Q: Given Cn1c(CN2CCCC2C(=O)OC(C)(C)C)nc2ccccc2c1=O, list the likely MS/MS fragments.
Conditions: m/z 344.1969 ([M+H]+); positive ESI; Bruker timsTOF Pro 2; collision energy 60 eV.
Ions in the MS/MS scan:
70.066 <23>; 83.074 <2>; 100.076 <100>; 120.045 <3>; 128.071 <28>; 161.072 <9>
